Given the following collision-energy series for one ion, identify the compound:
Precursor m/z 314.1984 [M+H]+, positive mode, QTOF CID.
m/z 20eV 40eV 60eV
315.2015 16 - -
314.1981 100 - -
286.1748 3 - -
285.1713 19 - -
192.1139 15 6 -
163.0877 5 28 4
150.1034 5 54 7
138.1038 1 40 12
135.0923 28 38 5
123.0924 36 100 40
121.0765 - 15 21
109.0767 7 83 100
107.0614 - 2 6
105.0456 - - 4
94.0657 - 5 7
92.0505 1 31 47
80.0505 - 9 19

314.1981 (C17H24N5O+) dominates at low energy and 109.0767 (C6H9N2+) at high energy.
Question: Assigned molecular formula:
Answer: C17H23N5O
Question: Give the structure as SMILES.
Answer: Cc1c(C2CNCC2C(=O)N(C)Cc2ccccn2)cnn1C
